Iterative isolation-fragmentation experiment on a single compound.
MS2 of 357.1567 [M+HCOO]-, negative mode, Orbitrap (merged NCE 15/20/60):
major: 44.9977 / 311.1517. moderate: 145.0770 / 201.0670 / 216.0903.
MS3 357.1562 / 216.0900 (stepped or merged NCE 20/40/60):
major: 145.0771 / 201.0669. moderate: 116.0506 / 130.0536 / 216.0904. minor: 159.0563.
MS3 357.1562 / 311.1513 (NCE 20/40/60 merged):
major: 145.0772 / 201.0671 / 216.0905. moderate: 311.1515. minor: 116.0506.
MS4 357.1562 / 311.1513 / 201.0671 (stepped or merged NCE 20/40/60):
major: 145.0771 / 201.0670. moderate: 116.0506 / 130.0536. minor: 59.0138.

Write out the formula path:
C18H21N4O4-, minus C6H9N2O2 gives C12H12N2O2-
C18H21N4O4-, minus CH2O2 gives C17H19N4O2-, minus C6H10N2 gives C11H9N2O2-
Formula: C17H20N4O2
Smiles: CC(=O)Nc1c(OCc2cncn2C)n(C)c2c(C)cccc12
